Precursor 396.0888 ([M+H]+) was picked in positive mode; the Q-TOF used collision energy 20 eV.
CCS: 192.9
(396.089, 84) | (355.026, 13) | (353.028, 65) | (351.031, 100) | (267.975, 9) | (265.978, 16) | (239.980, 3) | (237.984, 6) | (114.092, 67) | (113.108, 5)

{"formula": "C18H19Cl2N3O3", "fragments": "351.031 C16H13Cl2N2O3+, 265.978 C12H6Cl2NO2+, 237.984 C11H6Cl2NO+, 114.092 C6H12NO+, 113.108 C6H13N2+", "neutral_losses": "C2H7N (dimethylamine or ethylamine) to 351.031", "rdbe": "10", "groups": "amide; benzene ring; pyridine; aryl chloride", "smiles": "CN(C)C(=O)CCCNC(=O)c1cccc(Oc2ccc(Cl)c(Cl)c2)n1"}
